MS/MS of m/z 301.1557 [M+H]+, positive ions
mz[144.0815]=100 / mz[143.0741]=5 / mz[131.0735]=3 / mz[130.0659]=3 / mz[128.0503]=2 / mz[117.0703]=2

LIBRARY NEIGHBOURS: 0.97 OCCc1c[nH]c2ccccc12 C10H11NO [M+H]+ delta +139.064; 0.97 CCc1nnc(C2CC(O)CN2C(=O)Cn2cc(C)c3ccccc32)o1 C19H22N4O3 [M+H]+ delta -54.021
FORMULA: C17H20N2O3
FRAGMENTS: 144.0815 C10H10N+, 143.0741 C10H9N+
GROUPS: carboxylic acid; amide; benzene ring; indole; pyrrolidine
SMILES: Cc1cn(CC(=O)N2CCC(C)(C(=O)O)C2)c2ccccc12
NAME: 3-methyl-1-[2-(3-methyl-1H-indol-1-yl)acetyl]pyrrolidine-3-carboxylic acid
INSTRUMENT: Bruker timsTOF Pro 2
COLLISION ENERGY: 40 eV
CCS: 170.8
